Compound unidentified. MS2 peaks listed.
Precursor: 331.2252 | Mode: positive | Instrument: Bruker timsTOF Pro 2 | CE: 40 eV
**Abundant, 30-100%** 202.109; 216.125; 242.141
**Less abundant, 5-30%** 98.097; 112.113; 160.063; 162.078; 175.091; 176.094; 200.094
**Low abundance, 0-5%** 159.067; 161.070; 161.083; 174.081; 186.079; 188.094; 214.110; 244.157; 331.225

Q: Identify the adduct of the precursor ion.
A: [M+H]+
Q: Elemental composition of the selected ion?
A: C17H27N6O+
Q: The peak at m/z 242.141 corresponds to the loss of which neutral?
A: C4H11NO
Q: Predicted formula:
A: C17H26N6O
Q: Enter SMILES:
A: CC1CN(c2ncnc3c2ncn3C2CC2)CCN1CC(C)(C)O
